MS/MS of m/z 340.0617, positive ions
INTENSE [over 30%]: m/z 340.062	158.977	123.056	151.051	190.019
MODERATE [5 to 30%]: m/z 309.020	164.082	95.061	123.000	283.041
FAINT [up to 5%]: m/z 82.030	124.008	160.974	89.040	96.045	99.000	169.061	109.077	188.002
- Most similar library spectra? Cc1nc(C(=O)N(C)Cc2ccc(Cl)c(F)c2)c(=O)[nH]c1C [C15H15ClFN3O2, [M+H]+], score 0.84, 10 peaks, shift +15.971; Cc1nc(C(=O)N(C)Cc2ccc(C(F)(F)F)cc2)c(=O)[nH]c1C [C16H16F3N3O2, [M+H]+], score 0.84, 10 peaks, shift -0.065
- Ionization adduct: [M+H]+
- What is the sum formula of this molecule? C15H15Cl2N3O2
- For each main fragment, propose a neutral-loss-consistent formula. 309.020 C14H11Cl2N2O2+; 190.019 C8H10Cl2N+; 158.977 C7H5Cl2+; 151.051 C7H7N2O2+; 123.056 C6H7N2O+
- In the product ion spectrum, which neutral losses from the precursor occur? CH5N (methylamine) to 309.020
- Structure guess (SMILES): Cc1nc(C(=O)N(C)Cc2cc(Cl)cc(Cl)c2)c(=O)[nH]c1C
- Instrument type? Bruker timsTOF Pro 2
- Energy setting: 20/40/60 eV combined
- CCS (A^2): 176.6
